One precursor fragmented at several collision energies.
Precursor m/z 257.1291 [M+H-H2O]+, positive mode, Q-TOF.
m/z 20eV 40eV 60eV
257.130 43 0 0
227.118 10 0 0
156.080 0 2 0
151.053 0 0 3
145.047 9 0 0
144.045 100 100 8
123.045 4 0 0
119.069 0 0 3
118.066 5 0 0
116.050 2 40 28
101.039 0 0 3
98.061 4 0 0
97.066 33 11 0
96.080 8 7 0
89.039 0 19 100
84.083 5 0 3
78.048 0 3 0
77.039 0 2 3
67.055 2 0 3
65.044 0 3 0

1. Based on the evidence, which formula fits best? C15H18N2O3
2. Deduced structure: O=C(NCC1(O)CCOCC1)c1cc2ccccc2[nH]1
